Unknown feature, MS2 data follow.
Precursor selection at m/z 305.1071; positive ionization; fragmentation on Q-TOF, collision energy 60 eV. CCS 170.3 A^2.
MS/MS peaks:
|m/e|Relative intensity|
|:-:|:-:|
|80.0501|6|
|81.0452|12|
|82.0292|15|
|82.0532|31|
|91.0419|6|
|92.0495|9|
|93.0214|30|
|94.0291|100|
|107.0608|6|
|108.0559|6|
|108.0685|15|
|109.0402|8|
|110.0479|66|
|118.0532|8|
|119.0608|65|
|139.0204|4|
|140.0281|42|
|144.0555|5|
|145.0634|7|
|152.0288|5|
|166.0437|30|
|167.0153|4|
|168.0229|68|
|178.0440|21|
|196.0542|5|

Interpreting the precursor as [M+H]+ gives M = 305.1071 - 1.0073, i.e. 304.0998 Da.
Accurate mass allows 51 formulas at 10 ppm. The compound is C14H16N4O2S (+1.4 ppm, 9 rings plus double bonds).
With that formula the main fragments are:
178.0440 C8H8N3S+, loss of C6H9NO2
168.0229 C6H6N3OS+, loss of C8H11NO
166.0437 C7H8N3S+, loss of C7H9NO2
140.0281 C5H6N3S+, loss of C9H11NO2
94.0291 C5H4NO+, loss of C9H13N3OS
Portions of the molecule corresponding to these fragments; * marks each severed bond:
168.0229 *Sc1nnc(-c2ccco2)n1*
140.0281 *CSc1nnc(*)n1CC
94.0291 *c1conc1CC
Formula C14H16N4O2S - structure S(Cc1conc1CC)c1nnc(-c2ccco2)n1CC.
